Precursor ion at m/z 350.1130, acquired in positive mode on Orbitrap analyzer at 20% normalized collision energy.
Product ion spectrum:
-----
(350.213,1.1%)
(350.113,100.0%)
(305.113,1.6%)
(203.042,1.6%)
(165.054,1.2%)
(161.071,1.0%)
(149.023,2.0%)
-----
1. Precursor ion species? [M+H]+
2. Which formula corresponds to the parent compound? C19H15N3O4
3. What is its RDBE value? 14
4. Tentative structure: Cn1nc(-c2ccc(NC(=O)c3ccc4c(c3)OCO4)cc2)ccc1=O
